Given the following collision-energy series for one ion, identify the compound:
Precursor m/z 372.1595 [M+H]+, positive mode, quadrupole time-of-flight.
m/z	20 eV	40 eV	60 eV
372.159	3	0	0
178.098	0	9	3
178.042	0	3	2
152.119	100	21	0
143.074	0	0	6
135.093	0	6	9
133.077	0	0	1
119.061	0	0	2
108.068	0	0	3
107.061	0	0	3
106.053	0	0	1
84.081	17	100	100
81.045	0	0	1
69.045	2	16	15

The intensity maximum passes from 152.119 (C8H14N3+) at low energy to 84.081 (C5H10N+) at high energy.
1. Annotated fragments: 152.119 C8H14N3+; 84.081 C5H10N+; 69.045 C3H5N2+
2. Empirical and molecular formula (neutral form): C19H22ClN5O
3. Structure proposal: O=C(NCCc1c[nH]c2ccc(Cl)cc12)N1CCCCC1c1ncc[nH]1
4. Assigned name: N-[2-(5-chloro-1H-indol-3-yl)ethyl]-2-(1H-imidazol-2-yl)piperidine-1-carboxamide
